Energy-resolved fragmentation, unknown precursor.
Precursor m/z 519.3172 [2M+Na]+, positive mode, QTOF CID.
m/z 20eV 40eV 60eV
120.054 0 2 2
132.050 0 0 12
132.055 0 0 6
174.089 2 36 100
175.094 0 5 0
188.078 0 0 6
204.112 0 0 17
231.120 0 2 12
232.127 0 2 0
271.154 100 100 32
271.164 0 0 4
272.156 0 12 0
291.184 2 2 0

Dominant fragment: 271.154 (C13H20N4NaO+) at low energy, 174.089 (C9H13NNaO+) at high energy.
Provide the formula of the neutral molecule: C13H20N4O. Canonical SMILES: CC#CCN1CCCC(O)(Cc2nncn2C)C1. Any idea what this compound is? 1-(but-2-yn-1-yl)-3-[(4-methyl-4H-1,2,4-triazol-3-yl)methyl]piperidin-3-ol.
